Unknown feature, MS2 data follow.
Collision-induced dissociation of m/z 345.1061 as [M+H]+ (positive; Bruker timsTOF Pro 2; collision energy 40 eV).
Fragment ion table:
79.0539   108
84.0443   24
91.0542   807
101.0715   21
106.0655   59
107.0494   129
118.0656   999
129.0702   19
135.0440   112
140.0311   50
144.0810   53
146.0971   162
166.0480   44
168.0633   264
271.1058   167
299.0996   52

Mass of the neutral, [M+H]+ basis: 345.1061 - 1.0073 = 344.0988 Da
We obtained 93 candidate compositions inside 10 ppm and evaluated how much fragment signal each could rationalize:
C15H15F3N2O4 +1.3 ppm, 100%
C10H13FN8O5 -1.4 ppm, 100%
C13H12N8O4 +2.0 ppm, 100%
C11H17N6O5P -2.9 ppm, 100%
C13H20N4O3S2 +3.3 ppm, 100%
Coverage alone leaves C15H15F3N2O4 and C13H12N8O4 tied. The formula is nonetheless C15H15F3N2O4 (+1.3 ppm, RDBE 8).
Formulas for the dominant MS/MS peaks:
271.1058 C13H14F3N2O+, loss of C2H2O3
168.0633 C6H9F3NO+, loss of C9H7NO3
135.0440 C8H7O2+, loss of C7H9F3N2O2
118.0656 C8H8N+, loss of C7H8F3NO4
107.0494 C7H7O+, loss of C8H9F3N2O3
91.0542 C7H7+, loss of C8H9F3N2O4; benzyl/tropylium
79.0539 C6H7+, loss of C9H9F3N2O4
Substructures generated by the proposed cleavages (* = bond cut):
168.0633 *CCC(*)NC(=O)CC(F)(F)F
135.0440 *C(C(=O)O)c1ccccc1
91.0542 *C(*)c1ccccc1
79.0539 *c1ccccc1
These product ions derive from O=C(CC(F)(F)F)NC1CCN(C(C(=O)O)c2ccccc2)C1=O, molecular formula C15H15F3N2O4.
